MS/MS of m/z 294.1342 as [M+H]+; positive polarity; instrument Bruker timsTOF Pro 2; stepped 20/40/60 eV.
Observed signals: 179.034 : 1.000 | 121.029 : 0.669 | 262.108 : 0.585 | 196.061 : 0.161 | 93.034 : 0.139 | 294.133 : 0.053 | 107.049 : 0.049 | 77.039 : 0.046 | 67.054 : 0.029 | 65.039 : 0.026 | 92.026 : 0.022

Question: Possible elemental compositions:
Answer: C16H23NS2 (-0.9 ppm), C8H16F5N5O (-2.0 ppm), C15H19NO5 (+2.0 ppm), C13H24FNOS2 (-4.8 ppm); 22 CHNOPSFCl formulas within 10 ppm
Question: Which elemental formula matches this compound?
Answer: C15H19NO5
Question: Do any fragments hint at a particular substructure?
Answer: 77.039 = phenyl
Question: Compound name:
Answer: rac-2-(4-{[(1R,2R)-2-methoxycyclopentyl]carbamoyl}phenoxy)acetic acid
Question: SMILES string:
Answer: COC1CCCC1NC(=O)c1ccc(OCC(=O)O)cc1
